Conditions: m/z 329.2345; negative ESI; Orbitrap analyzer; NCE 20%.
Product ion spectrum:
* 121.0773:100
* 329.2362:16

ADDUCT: [M-H]-
CANDIDATE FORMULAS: C19H30N4O (-0.6 ppm), C14H30F4N4 (+3.4 ppm), C16H31FN4O2 (-4.0 ppm), C12H27FN10 (+4.1 ppm); 7 CHNOPSFCl formulas within 5 ppm
FORMULA: C19H30N4O
SMILES: C1CCC(CNC(=O)Nc2ccc(C)nc2C)N1C1CCCCC1
